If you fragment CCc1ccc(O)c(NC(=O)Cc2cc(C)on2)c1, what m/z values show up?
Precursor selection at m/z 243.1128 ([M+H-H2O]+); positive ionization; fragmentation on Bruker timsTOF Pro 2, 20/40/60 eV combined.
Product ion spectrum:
above 30% of base peak	145.0528, 160.0764, 243.1133
5-30%	77.0391, 91.0545, 96.0449, 103.0545, 115.0423, 117.0568, 174.0917, 201.1023
below 5%	90.0462, 105.0339, 105.0701, 130.0658, 132.0809, 158.0607, 199.0869, 200.0945, 216.1026
